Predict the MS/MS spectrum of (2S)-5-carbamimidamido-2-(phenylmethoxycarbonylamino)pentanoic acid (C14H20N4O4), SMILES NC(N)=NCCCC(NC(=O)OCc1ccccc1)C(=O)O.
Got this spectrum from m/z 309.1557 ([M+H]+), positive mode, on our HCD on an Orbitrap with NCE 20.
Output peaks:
91.0542 152
116.0706 166
144.0657 164
158.0812 40
176.0920 387
248.1397 147
265.1657 73
309.1561 999
